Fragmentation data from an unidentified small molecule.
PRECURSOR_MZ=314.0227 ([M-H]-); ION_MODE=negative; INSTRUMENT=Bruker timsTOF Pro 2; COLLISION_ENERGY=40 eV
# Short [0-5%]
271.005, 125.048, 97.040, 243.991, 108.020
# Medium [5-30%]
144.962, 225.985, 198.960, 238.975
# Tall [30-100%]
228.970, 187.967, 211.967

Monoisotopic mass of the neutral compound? 315.0290. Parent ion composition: C11H10Cl2N5O2-. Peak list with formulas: 211.967 C9H4Cl2NO-, 187.967 C7H4Cl2NO-, 144.962 C6H3Cl2-. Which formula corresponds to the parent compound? C11H11Cl2N5O2. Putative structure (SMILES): COCC(NC(=O)c1cc(Cl)cc(Cl)c1)c1nnn[nH]1.
